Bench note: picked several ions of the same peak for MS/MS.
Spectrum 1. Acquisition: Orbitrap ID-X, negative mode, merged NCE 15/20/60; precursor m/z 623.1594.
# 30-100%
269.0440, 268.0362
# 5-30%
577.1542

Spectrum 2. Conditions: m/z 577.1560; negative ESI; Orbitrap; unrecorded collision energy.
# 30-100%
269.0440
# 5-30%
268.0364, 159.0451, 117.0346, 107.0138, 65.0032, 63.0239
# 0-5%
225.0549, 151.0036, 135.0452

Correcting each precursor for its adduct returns 578.1612 from 623.1594 as [M+HCOO]-; 578.1633 from 577.1560 as [M-H]-.
1. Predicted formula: C27H30O14
2. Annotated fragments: from the [M+HCOO]- precursor, 577.1542 C27H29O14-; 269.0440 C15H9O5-; 268.0362 C15H8O5-
3. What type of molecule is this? Flavonoids / Flavonoid glycosides
4. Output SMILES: CC1OC(Oc2ccc(-c3cc(=O)c4c(O)cc(OC5OC(CO)C(O)C(O)C5O)cc4o3)cc2)C(O)C(O)C1O
